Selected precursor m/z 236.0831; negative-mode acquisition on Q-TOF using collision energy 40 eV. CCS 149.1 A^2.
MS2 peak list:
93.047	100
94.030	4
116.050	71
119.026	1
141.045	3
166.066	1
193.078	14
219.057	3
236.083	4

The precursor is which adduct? [M-H]-
So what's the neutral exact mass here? 237.0902
Composition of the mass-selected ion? C14H10N3O-
Major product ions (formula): 116.050 C8H6N-, 93.047 C5H5N2-
What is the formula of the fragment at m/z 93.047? C5H5N2-
What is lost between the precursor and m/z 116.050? C6H4N2O
Which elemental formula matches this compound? C14H11N3O
Rings/DBs: 11
Functional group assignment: amide; benzene ring; pyridine; indole
Structure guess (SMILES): O=C(Nc1ccncc1)c1cccc2cc[nH]c12
Name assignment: N-(pyridin-4-yl)-1H-indole-7-carboxamide
